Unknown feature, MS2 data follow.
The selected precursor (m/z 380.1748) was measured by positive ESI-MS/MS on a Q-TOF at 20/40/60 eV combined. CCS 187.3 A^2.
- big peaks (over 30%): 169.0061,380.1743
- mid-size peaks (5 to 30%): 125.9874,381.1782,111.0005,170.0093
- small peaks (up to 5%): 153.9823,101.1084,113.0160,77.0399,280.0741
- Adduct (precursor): [M+H]+
- Identify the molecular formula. C19H26ClN3O3
- Assigned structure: COc1cc(Cl)ccc1C(=O)N1CCC(C(=O)N2CCN(C)CC2)CC1
